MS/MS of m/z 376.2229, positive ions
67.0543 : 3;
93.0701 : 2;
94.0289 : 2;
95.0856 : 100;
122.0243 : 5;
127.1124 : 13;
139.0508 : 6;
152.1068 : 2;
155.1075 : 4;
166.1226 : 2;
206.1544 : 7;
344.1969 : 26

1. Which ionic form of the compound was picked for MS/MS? [M+H]+
2. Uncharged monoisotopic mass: 375.2158
3. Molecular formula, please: C20H29N3O4
4. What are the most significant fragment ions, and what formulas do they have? 344.1969 C19H26N3O3+; 127.1124 C8H15O+; 95.0856 C7H11+
5. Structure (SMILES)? C1(CCOC)(C(=O)N2CCC(Oc3ccnc(C(N)=O)c3)CC2)CCCC1
6. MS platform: Bruker timsTOF Pro 2
7. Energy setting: 40 eV
8. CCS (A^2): 187.4
